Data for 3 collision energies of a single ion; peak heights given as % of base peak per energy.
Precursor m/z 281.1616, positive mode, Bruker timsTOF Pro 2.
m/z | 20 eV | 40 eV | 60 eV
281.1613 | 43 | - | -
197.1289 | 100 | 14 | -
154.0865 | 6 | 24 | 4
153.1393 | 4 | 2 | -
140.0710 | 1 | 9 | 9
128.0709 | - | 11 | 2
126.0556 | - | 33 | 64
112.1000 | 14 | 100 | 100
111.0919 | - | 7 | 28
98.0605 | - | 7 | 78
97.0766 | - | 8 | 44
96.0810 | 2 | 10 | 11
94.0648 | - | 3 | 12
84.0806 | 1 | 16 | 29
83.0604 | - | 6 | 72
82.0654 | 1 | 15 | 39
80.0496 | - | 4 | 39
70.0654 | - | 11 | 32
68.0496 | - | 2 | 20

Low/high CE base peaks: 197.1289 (C10H17N2O2+) / 112.1000 (C6H12N2+).
Q: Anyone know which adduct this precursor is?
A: [M+H]+
Q: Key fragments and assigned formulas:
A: 197.1289 C10H17N2O2+, 154.0865 C8H12NO2+, 128.0709 C6H10NO2+, 126.0556 C6H8NO2+, 112.1000 C6H12N2+, 111.0919 C6H11N2+, 98.0605 C5H8NO+, 97.0766 C5H9N2+
Q: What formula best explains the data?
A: C13H20N4O3
Q: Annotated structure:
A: Cc1nc(CN2CCCN(C3CCOC3=O)CC2)no1
